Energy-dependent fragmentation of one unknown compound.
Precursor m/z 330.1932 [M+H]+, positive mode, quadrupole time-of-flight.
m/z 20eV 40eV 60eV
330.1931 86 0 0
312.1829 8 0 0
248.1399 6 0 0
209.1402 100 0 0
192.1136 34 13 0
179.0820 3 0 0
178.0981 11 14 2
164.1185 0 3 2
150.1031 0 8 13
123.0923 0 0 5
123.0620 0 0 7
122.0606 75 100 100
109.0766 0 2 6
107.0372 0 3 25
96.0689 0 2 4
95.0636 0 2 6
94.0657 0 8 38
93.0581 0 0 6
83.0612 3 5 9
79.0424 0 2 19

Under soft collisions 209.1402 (C10H17N4O+) leads; under hard collisions 122.0606 (C7H8NO+) leads.
Fragments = 209.1402 C10H17N4O+, 192.1136 C10H14N3O+, 178.0981 C9H12N3O+, 150.1031 C8H12N3+, 122.0606 C7H8NO+, 94.0657 C6H8N+, 79.0424 C5H5N+
Formula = C17H23N5O2
Smiles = CCc1[nH]ccc1C(=O)NC1CCC(=O)N(C)C1c1nccn1C
